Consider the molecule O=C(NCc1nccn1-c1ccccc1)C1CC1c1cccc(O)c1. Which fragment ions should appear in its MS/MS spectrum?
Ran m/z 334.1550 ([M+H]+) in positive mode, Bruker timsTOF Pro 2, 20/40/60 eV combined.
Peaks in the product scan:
# DOMINANT (over 30%)
157.077 [C10H9N2+] 334.156 [C20H20N3O2+]
# INTERMEDIATE (5 to 30%)
105.071 [C8H9+] 115.055 [C9H7+] 130.066 [C9H8N+] 133.065 [C9H9O+] 156.069 [C10H8N2+] 174.103 [C10H12N3+]
CCS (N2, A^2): 189.0
